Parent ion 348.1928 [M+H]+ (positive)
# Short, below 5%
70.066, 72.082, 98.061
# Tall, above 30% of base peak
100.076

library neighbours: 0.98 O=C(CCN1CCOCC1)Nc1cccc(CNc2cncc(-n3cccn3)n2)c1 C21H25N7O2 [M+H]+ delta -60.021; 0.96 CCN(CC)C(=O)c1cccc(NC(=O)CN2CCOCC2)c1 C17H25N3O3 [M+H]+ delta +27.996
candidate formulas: C18H31ClFNS (+1.6 ppm), C18H25N3O4 (+2.9 ppm), C15H29N3O4S (-6.8 ppm); 35 CHNOPSFCl formulas within 10 ppm
formula: C18H25N3O4
precursor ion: C18H26N3O4+
fragments: 100.076 C5H10NO+
diagnostic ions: 100.076 = methylene-morpholinium
name: 2-(morpholin-4-yl)-N-(3,3,5-trimethyl-4-oxo-2,3,4,5-tetrahydro-1,5-benzoxazepin-7-yl)acetamide
smiles: CN1C(=O)C(C)(C)COc2ccc(NC(=O)CN3CCOCC3)cc21
instrument: Bruker timsTOF Pro 2
collision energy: 40 eV
ccs: 184.8
